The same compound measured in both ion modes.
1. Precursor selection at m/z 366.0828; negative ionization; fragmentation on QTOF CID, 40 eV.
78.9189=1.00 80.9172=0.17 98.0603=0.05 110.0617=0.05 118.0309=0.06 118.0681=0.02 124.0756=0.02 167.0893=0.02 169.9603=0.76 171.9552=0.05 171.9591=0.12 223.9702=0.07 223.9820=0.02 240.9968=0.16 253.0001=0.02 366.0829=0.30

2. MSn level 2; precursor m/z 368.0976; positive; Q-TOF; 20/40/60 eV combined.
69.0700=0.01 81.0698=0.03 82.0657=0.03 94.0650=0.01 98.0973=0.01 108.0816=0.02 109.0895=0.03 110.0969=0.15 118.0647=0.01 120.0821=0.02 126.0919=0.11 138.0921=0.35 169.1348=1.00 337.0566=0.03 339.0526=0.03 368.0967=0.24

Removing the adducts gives 367.0901 from 366.0828 as [M-H]-, 367.0903 from 368.0976 as [M+H]+.
Formula: C16H22BrN3O2
Fragments: from the [M+H]+ precursor, 337.0566 C15H18BrN2O2+; 169.1348 C9H17N2O+; 138.0921 C8H12NO+; 126.0919 C7H12NO+; 110.0969 C7H12N+
Smiles: CNC(=O)C1CCN(C(C)C(=O)Nc2cccc(Br)c2)CC1
